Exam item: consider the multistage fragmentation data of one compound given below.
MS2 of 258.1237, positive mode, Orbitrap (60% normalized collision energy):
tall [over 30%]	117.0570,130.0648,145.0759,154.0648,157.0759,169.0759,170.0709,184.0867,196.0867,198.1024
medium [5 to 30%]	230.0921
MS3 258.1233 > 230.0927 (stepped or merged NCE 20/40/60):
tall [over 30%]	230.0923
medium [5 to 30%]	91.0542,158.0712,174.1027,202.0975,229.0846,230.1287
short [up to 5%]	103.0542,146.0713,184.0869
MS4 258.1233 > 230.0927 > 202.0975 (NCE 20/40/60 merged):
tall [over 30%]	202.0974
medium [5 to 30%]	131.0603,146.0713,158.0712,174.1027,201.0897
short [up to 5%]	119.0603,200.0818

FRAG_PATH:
C14H16N3O2+ -(C2H4)-> C12H12N3O2+ -(CO)-> C11H12N3O+
Which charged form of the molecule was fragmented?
[M+H]+
What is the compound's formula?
C14H15N3O2
Annotation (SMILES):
Cn1nc(C2CC2)c2c(C(=O)O)cc(C3CC3)nc21
